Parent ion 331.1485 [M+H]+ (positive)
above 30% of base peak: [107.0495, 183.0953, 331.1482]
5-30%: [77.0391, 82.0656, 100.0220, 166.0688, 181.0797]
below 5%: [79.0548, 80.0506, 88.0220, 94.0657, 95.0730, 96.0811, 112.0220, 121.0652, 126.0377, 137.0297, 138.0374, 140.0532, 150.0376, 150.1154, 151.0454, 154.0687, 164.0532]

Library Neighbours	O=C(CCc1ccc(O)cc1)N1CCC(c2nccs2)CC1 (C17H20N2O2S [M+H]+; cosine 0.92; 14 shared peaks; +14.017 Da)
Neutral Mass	330.1402
Formula	C18H22N2O2S
Fragments	183.0953 C9H15N2S+; 181.0797 C9H13N2S+; 166.0688 C9H12NS+; 138.0374 C7H8NS+; 107.0495 C7H7O+; 100.0220 C4H6NS+; 82.0656 C5H8N+; 77.0391 C6H5+
Smiles	Cc1cnc(C2CCN(C(=O)CCc3ccc(O)cc3)CC2)s1
Name	3-(4-hydroxyphenyl)-1-[4-(5-methyl-1,3-thiazol-2-yl)piperidin-1-yl]propan-1-one
Instrument	Bruker timsTOF Pro 2
Collision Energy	20/40/60 eV combined
Ccs	172.1
